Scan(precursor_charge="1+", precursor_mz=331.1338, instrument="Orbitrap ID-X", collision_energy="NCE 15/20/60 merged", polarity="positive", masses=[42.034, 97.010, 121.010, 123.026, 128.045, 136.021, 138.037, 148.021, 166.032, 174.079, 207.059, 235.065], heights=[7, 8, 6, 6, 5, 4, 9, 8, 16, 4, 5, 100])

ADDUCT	[M+H]+
FORMULA	C15H18N6OS
SMILES	Cc1cc(C)n(C(CNC(=O)c2cn(C)nn2)c2cccs2)n1
